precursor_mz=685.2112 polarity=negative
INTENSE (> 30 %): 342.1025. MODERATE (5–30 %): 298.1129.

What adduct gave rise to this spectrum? [2M-H]-. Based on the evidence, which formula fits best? C15H21NO6S. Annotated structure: COCC1(C2CCC2)CN(S(=O)(=O)c2cc(C(=O)O)oc2C)C1. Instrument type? Bruker timsTOF Pro 2. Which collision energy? 20 eV. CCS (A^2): 249.7.
